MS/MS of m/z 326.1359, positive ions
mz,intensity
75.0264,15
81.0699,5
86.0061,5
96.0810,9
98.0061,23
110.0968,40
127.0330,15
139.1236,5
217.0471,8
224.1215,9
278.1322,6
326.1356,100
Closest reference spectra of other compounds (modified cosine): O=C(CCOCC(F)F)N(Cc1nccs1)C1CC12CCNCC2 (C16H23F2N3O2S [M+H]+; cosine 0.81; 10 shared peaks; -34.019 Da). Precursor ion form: [M+H]+. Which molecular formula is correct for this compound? C15H23N3OS2. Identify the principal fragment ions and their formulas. 127.0330 C5H7N2S+; 110.0968 C7H12N+; 98.0061 C4H4NS+. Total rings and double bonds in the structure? 6. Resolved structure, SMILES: CSCCC(=O)N(Cc1nccs1)C1CC12CCNCC2. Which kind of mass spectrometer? Bruker timsTOF Pro 2. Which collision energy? 20/40/60 eV combined. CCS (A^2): 171.2.
